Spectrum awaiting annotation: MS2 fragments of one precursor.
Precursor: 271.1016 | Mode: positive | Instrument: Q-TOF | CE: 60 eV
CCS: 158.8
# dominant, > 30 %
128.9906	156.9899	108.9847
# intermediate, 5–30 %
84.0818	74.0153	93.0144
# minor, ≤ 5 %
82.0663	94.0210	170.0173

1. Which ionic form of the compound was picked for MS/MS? [M+H]+
2. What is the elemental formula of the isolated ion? C13H17ClFN2O+
3. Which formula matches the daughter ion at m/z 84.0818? C5H10N+
4. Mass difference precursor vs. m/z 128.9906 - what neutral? C7H14N2O
5. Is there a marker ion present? 84.0818 = tetrahydropyridinium (piperidine type)
6. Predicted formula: C13H16ClFN2O
7. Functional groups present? amide; secondary amine; benzene ring; piperidine; aryl fluoride; aryl chloride
8. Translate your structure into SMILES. CN(C(=O)c1cccc(F)c1Cl)C1CCNCC1
